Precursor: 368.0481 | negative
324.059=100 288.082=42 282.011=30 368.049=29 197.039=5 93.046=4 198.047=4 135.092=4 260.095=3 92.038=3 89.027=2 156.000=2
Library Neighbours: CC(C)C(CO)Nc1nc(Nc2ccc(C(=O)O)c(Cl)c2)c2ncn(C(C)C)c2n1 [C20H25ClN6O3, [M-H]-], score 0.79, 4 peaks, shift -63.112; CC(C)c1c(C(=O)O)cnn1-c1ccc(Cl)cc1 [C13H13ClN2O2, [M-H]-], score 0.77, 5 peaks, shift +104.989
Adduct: [M-H]-
Candidate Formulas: C15H16ClN3O4S (+1.0 ppm), C9H19F3N3O3PS2 (-1.0 ppm), C18H13Cl2N5 (+1.6 ppm), C18H9F2N3O4 (-2.0 ppm), C10H17Cl2N7O2S (+3.3 ppm); 152 CHNOPSFCl formulas within 10 ppm
Formula: C15H16ClN3O4S
Smiles: CC1CCCc2nc(S(=O)(=O)Nc3ccc(Cl)c(C(=O)O)c3)cn21
Instrument: Bruker timsTOF Pro 2
Collision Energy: stepped 20/40/60 eV
Ccs: 174.1
